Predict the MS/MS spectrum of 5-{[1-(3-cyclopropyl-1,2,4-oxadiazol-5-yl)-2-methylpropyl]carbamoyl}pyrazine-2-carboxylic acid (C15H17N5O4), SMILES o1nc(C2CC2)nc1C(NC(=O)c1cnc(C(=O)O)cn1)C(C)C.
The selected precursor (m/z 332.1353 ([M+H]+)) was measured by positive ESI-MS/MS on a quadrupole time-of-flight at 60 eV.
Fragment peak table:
#1 67.030:38 [C3H3N2+]
#2 77.039:5
#3 79.030:26 [C4H3N2+]
#4 80.051:4 [C5H6N+]
#5 81.045:16 [C4H5N2+]
#6 95.024:91 [C4H3N2O+]
#7 106.040:25 [C5H4N3+]
#8 106.066:27
#9 107.025:6 [C5H3N2O+]
#10 109.040:33 [C5H5N2O+]
#11 119.061:9 [C7H7N2+]
#12 123.019:100 [C5H3N2O2+]
#13 133.077:21 [C8H9N2+]
#14 149.071:10 [C8H9N2O+]
#15 150.030:10 [C6H4N3O2+]
#16 160.088:16 [C9H10N3+]
